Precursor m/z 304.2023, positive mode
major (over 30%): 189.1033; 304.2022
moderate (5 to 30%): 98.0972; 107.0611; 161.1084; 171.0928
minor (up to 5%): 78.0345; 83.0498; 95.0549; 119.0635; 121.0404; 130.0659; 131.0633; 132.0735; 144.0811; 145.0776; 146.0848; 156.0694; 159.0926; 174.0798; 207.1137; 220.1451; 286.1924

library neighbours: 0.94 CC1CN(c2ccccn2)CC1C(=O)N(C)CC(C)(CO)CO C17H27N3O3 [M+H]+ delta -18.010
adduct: [M+H]+
formula: C17H25N3O2
precursor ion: C17H26N3O2+
smiles: CC1CN(c2ccccn2)CC1C(=O)N(C)CC1(CO)CC1
name: (3S,4S)-N-{[1-(hydroxymethyl)cyclopropyl]methyl}-N,4-dimethyl-1-(pyridin-2-yl)pyrrolidine-3-carboxamide
instrument: Bruker timsTOF Pro 2
collision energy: 20/40/60 eV combined
ccs: 170.8
